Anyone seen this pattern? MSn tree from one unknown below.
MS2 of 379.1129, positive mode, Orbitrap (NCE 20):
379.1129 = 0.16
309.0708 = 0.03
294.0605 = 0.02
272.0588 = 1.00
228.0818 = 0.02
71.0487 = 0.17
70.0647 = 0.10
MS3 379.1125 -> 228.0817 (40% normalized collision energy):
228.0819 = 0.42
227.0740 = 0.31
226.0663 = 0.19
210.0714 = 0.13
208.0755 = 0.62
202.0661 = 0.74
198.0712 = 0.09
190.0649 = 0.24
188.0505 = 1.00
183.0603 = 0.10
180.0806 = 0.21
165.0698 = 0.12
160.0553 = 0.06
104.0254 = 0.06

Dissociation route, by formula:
C18H20FN2O4S+ -(C4H9NO3S)-> C14H11FNO+
1. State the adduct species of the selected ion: [M+H]+
2. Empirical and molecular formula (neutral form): C18H19FN2O4S
3. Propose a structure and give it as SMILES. Cc1cc(NC(=O)c2cccc(S(=O)(=O)NC3CCOC3)c2)ccc1F
